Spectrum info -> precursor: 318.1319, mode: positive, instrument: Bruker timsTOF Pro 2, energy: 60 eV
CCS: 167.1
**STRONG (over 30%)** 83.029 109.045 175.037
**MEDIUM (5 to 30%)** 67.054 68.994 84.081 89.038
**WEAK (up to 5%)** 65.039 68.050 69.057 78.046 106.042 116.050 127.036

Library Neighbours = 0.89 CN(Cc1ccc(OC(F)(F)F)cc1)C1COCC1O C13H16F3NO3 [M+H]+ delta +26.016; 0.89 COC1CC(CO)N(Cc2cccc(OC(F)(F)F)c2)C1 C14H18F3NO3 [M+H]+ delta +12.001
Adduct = [M+H]+
Neutral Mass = 317.1239
Candidate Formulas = C8H18F3N7OS (+0.2 ppm), C15H18F3NO3 (+2.4 ppm), C12H22F3NO3S (-8.3 ppm), C13H18ClF2N5 (+8.7 ppm); 46 CHNOPSFCl formulas within 10 ppm
Formula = C15H18F3NO3
Smiles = COCC1CCC1NC(=O)Cc1cccc(OC(F)(F)F)c1
